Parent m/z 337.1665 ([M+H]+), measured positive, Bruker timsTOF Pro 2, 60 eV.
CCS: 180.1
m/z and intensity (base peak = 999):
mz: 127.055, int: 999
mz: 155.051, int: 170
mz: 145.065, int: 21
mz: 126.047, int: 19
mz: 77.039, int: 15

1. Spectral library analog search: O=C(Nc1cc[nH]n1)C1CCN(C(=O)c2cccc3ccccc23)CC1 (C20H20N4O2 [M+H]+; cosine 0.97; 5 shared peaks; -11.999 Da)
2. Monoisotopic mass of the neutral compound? 336.1586
3. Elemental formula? C19H20N4O2
4. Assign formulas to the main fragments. 127.055 C10H7+
5. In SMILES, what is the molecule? O(C)C1CC(c2nncn2C)N(C(=O)c2cccc3ccccc23)C1
